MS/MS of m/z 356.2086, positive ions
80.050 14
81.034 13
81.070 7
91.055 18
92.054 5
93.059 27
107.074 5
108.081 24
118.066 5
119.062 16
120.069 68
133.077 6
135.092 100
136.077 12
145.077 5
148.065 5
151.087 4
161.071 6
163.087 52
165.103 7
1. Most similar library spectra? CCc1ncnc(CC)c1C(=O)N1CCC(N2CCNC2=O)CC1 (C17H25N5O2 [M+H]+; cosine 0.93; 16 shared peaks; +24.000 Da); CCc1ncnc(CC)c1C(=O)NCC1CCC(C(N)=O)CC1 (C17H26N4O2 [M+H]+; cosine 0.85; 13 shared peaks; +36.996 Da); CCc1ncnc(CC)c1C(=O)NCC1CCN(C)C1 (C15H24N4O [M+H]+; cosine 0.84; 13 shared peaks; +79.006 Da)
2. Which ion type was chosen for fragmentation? [M+H]+
3. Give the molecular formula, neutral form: C19H25N5O2
4. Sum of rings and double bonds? 10
5. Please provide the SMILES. CCc1ncnc(CC)c1C(=O)N1CC2CCCC2(c2nnc(C)o2)C1
6. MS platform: Bruker timsTOF Pro 2
7. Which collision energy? 60 eV
8. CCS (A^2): 185.9
